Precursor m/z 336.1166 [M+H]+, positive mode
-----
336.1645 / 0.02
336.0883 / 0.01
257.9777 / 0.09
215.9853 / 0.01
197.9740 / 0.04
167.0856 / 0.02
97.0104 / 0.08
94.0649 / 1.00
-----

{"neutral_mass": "335.1092", "formula": "C19H17N3OS", "smiles": "C(c1cccn1C)N(Cc1cccs1)C(=O)c1cccc(C#N)c1", "instrument": "Orbitrap ID-X", "collision_energy": "15% (normalized)"}
